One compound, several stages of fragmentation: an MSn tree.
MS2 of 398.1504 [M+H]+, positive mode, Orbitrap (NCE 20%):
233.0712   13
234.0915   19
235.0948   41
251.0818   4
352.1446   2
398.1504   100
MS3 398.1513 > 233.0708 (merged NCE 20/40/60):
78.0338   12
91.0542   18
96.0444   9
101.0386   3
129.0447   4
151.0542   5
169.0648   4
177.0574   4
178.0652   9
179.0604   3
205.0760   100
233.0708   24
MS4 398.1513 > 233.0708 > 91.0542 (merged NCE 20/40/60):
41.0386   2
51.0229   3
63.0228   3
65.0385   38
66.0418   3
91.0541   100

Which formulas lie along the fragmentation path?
C24H20N3O3+ -(C9H11NO2)-> C15H9N2O+ -(C8H2N2O)-> C7H7+
Elemental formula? C24H19N3O3. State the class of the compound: Amino acids, peptides, and analogues. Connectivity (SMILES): O=C(NC(Cc1ccccc1)C(=O)O)c1cc(-c2ccccn2)nc2ccccc12.
